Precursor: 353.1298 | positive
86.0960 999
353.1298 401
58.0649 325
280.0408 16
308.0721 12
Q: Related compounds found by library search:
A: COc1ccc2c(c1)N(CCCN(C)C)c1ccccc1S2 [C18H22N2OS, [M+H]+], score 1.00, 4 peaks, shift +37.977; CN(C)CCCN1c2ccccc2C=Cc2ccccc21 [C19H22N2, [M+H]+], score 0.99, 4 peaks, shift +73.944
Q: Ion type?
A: [M+H]+
Q: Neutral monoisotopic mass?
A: 352.1221
Q: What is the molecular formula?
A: C18H19F3N2S
Q: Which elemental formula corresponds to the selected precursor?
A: C18H20F3N2S+
Q: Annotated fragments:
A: 86.0960 C5H12N+, 58.0649 C3H8N+
Q: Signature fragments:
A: 58.0649 = dimethyliminium
Q: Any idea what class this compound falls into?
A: Phenothiazines
Q: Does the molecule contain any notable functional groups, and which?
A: tertiary amine, aniline nitrogen, benzene ring, trifluoromethyl
Q: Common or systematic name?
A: triflupromazine
Q: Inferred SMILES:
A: CN(C)CCCN1c2ccccc2Sc2ccc(C(F)(F)F)cc21
Q: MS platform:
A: Orbitrap ID-X
Q: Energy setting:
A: 20% (normalized)
